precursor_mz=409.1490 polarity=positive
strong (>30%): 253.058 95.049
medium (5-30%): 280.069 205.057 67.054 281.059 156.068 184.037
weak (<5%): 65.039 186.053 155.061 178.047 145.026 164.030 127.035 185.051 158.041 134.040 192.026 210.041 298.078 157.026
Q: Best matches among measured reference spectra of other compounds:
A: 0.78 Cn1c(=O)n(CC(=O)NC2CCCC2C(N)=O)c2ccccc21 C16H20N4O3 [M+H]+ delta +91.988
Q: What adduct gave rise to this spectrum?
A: [M+H]+
Q: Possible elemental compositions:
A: C16H21ClN8O3 (-1.9 ppm), C19H19F3N4O3 (+2.0 ppm), C18H24ClF3N2O3 (-2.5 ppm); 175 CHNOPSFCl formulas within 10 ppm
Q: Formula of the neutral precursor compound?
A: C19H19F3N4O3
Q: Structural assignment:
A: C1(NC(=O)c2nn(-c3ccccc3C(F)(F)F)c(C)cc2=O)CCCC1C(N)=O
Q: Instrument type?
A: Bruker timsTOF Pro 2
Q: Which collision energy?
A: 60 eV
Q: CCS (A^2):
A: 186.7
